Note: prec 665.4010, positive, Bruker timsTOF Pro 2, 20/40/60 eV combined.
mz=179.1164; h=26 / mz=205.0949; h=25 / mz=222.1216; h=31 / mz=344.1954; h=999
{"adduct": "[2M+Na]+", "formula": "C17H27N3O3", "fragments": "344.1954 C17H27N3NaO3+; 222.1216 C9H17N3NaO2+", "smiles": "Cc1cc(C(C)NC(=O)NCC(=O)NC2CCCCC2)c(C)o1", "name": "N-cyclohexyl-2-({[1-(2,5-dimethylfuran-3-yl)ethyl]carbamoyl}amino)acetamide"}
